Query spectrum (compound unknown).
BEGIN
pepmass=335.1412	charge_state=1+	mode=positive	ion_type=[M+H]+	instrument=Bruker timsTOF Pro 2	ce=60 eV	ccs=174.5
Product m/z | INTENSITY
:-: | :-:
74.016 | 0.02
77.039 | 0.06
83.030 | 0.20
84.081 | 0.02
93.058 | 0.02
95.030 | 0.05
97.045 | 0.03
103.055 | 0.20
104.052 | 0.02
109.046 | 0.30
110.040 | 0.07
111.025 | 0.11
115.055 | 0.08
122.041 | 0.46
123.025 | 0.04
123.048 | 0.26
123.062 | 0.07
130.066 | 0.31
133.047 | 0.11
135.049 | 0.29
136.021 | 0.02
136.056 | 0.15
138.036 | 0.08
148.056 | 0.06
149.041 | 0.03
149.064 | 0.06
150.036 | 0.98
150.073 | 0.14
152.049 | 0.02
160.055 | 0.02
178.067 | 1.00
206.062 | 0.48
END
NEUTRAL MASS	334.1329
FRAGMENTS	206.062 C11H9FNO2+, 178.067 C10H9FNO+, 150.036 C8H5FNO+, 122.041 C7H5FN+, 109.046 C7H6F+
DIAGNOSTIC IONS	109.046 = fluorobenzyl
FORMULA	C17H19FN2O4
SMILES	C1CCN(c2ccc(F)c(C(=O)N3CCCCC3C(=O)O)c2)C1=O
